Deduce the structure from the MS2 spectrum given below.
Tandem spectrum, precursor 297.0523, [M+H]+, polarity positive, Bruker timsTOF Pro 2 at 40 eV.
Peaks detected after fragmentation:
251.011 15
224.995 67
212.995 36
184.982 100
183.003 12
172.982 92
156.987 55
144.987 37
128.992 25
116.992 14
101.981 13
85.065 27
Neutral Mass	296.0442
Precursor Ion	C10H12F3N2O3S+
Fragments	224.995 C6H4F3N2O2S+; 212.995 C5H4F3N2O2S+; 184.982 C6H2FN2O2S+; 172.982 C5H2FN2O2S+; 85.065 C5H9O+
Formula	C10H11F3N2O3S
Rdbe	5
Groups	carboxylic acid; aniline nitrogen; thiazole; trifluoromethyl
Smiles	O1CCCC1CNc1nc(C(F)(F)F)c(C(=O)O)s1
